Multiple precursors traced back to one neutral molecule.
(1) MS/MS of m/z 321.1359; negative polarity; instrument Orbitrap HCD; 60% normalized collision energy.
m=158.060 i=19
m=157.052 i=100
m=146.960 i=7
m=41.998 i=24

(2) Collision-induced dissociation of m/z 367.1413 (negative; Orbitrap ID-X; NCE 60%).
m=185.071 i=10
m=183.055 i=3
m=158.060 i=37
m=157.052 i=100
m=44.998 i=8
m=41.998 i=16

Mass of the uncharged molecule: 322.1432 from 321.1359 as [M-H]-, 322.1431 from 367.1413 as [M+HCOO]-.
Formula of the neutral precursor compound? C18H18N4O2. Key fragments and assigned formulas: from the [M+HCOO]- precursor, 41.998 CNO-. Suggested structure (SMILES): O=C(Cn1cc(-c2ccccc2)ncc1=O)NCCn1cccc1.
